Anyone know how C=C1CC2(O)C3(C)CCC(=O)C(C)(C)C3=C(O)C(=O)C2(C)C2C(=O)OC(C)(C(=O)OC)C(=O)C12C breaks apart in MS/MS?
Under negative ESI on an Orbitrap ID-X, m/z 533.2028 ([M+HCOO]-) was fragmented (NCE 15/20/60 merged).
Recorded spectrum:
121.0656 / 35; 159.0813 / 23; 161.0604 / 29; 188.0475 / 27; 203.0706 / 36; 207.1020 / 20; 264.0631 / 21; 279.0861 / 100;
385.1641 / 34; 427.1750 / 29; 455.1693 / 92; 487.1956 / 67
